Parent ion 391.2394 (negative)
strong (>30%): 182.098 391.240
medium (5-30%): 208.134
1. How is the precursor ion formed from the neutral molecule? [M-H]-
2. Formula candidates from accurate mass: C25H32N2O2 (+0.8 ppm), C18H32N8S (-1.0 ppm), C24H37ClO2 (-3.9 ppm), C21H38ClFO3 (-6.8 ppm), C22H36N2O2S (-7.8 ppm); 37 CHNOPSFCl formulas within 10 ppm
3. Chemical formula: C25H32N2O2
4. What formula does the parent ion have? C25H31N2O2-
5. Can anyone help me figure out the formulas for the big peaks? 208.134 C12H18NO2-, 182.098 C13H12N-
6. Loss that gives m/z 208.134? C13H13N
7. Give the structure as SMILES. CC(C)(C)NC(=O)CC1(C(=O)Nc2ccccc2Cc2ccccc2)CCCC1
8. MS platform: Bruker timsTOF Pro 2
9. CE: 20 eV
10. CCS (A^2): 199.1
